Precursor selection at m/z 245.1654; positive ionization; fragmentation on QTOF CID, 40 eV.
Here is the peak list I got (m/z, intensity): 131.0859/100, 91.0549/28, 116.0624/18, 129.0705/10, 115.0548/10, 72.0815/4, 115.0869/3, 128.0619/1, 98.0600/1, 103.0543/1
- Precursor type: [M+H]+
- Determine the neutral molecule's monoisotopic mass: 244.1576
- What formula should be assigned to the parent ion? C15H21N2O+
- Interpreted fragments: 131.0859 C10H11+, 116.0624 C9H8+, 91.0549 C7H7+
- what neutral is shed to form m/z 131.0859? C5H10N2O
- Molecular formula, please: C15H20N2O
- Index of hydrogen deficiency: 7
- Annotated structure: C=CCN(C)C(=O)NC1CCc2c(C)cccc21
